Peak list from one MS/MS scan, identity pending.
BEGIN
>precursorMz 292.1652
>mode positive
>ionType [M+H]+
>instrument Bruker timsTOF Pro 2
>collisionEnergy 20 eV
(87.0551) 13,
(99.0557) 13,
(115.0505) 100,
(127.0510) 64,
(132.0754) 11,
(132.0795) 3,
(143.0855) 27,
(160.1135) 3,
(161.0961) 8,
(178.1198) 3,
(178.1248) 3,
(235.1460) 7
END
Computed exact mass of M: 291.1583
Precursor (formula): C15H22N3O3+
Seeing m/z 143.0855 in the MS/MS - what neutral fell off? C4H11N3O3
Write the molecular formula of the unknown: C15H21N3O3
Note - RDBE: 7
Deduced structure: NCC(=O)NCC(=O)NCC1CCOC1c1ccccc1
What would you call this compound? 2-amino-N-[({[(2S,3R)-2-phenyloxolan-3-yl]methyl}carbamoyl)methyl]acetamide
